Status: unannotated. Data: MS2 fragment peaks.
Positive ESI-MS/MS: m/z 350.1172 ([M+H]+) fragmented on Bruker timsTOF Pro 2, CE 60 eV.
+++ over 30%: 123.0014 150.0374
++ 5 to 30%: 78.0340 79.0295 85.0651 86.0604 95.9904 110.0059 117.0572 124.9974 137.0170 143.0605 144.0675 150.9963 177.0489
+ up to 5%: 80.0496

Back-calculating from [M+H]+, 350.1172 - 1.0073 yields a neutral mass of 349.1099 Da.
Mass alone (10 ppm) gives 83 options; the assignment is C16H19N3O4S, error +0.8 ppm, RDBE 9.
Reading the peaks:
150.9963 C6H3N2OS+, loss of C10H17NO3
137.0170 C6H5N2S+, loss of C10H15NO4
123.0014 C5H3N2S+, loss of C11H17NO4
86.0604 C4H8NO+, loss of C12H12N2O3S
79.0295 C4H3N2+, loss of C12H17NO4S
Which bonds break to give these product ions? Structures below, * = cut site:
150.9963 *c1nc(-c2cccs2)no1
86.0604 *C1COCCN1*
Matched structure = 2-cyclopropyl-2-methoxy-1-{3-[3-(thiophen-2-yl)-1,2,4-oxadiazol-5-yl]morpholin-4-yl}ethan-1-one, C16H19N3O4S, COC(C(=O)N1CCOCC1c1nc(-c2cccs2)no1)C1CC1
